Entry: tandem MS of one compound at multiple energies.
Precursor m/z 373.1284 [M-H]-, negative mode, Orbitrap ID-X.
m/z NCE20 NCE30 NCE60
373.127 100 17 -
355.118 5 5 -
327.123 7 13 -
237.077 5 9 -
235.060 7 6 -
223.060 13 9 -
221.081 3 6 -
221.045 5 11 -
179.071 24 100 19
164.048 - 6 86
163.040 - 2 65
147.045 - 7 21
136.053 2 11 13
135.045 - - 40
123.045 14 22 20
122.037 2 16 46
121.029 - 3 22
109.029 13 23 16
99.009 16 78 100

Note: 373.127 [C20H21O7-] is the top peak at low CE, replaced by 99.009 [C4H3O3-] once the energy is high.
1. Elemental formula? C20H22O7
2. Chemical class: Furanoid lignans / Tetrahydrofuran lignans
3. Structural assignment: COc1cc(CC2COC(=O)C2(O)Cc2ccc(O)c(OC)c2)ccc1O
4. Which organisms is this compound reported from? Wikstroemia indica, Trachelospermum axillare and 16 more
